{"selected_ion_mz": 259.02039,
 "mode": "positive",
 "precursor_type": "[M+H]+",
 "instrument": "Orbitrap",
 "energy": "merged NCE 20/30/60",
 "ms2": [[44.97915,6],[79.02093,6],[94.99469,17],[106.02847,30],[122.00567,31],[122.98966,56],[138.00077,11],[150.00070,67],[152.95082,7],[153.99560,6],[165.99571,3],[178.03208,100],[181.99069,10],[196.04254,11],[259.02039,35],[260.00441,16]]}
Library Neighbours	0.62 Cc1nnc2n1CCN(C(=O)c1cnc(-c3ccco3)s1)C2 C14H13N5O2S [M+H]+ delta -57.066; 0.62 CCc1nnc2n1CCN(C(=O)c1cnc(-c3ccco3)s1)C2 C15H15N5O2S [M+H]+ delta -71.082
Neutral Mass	258.0133
Formula	C9H10N2O3S2
Class	Organoheterocyclic compounds > Benzothiazoles
Groups	sulfonamide, benzene ring, thiazole
Name	ethoxzolamide
Smiles	CCOc1ccc2nc(S(N)(=O)=O)sc2c1
